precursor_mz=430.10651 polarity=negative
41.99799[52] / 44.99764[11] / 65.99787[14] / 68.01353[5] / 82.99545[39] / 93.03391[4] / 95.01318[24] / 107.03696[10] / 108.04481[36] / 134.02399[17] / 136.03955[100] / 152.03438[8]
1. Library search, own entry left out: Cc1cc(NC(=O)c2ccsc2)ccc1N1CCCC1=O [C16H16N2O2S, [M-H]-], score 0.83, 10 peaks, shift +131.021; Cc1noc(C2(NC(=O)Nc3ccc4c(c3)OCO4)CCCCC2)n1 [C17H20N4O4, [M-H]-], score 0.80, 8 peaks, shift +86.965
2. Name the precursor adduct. [M+HCOO]-
3. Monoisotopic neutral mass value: 385.1096
4. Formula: C19H19N3O4S
5. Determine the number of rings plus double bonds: 12
6. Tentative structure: O=C(NC1CC2CC1N(C(=O)Nc1ccc3c(c1)OCO3)C2)c1cccs1
7. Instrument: Orbitrap ID-X
8. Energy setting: 60% (normalized)
